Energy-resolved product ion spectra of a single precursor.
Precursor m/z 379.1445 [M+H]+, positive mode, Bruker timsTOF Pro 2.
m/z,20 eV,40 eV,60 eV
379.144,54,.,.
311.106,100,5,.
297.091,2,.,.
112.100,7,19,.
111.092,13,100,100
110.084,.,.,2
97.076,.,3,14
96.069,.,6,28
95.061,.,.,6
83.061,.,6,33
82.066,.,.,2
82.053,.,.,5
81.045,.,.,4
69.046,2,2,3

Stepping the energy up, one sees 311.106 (C14H19N2O4S+) lose its lead to 111.092 (C6H11N2+).
{"fragments": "311.106 C14H19N2O4S+, 112.100 C6H12N2+, 111.092 C6H11N2+, 97.076 C5H9N2+, 96.069 C5H8N2+, 83.061 C4H7N2+", "formula": "C17H22N4O4S", "smiles": "CCN1CCN(S(=O)(=O)c2cccc3c2OCCO3)CC1c1ncc[nH]1"}
